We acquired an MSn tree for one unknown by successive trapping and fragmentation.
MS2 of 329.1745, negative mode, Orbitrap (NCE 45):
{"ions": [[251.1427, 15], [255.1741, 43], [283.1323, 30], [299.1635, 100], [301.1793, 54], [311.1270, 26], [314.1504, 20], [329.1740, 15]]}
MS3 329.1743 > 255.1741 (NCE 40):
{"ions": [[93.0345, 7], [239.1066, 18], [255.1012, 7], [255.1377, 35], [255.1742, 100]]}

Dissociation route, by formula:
C20H25O4- -(C2H2O3)-> C18H23O-
Question: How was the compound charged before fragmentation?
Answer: [M-H]-
Question: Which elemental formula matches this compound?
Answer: C20H26O4
Question: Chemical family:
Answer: Prenol lipids / Terpene lactones
Question: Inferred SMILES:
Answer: CC1CCC23COC(=O)C2=CC(O)CC3C1(C)CCc1ccoc1
